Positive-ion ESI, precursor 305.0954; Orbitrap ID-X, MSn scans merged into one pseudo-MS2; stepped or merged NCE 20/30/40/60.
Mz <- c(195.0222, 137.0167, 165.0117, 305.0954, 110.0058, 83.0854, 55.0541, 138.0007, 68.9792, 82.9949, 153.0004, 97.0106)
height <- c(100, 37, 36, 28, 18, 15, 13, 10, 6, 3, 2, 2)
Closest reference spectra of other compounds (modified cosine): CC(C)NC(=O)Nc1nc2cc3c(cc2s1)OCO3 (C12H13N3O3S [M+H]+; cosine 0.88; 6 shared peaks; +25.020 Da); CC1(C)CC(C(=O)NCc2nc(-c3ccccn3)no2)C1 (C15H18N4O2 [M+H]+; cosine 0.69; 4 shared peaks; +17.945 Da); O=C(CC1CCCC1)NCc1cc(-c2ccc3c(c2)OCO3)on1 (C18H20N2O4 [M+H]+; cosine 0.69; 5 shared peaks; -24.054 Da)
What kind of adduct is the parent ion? [M+H]+
Formula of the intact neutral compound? C15H16N2O3S
Looking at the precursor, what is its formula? C15H17N2O3S+
Structural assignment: C1CCCC(C(=O)Nc2nc3cc4c(cc3s2)OCO4)C1
